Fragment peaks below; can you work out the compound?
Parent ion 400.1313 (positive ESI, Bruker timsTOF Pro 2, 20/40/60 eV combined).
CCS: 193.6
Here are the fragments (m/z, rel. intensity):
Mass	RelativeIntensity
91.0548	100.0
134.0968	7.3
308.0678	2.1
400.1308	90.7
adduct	[M+H]+
formula	C18H20F3N3O2S
smiles	CC1CN(Cc2ccccc2)CCN1S(=O)(=O)c1ccc(C(F)(F)F)nc1
name	4-benzyl-2-methyl-1-{[6-(trifluoromethyl)pyridin-3-yl]sulfonyl}piperazine
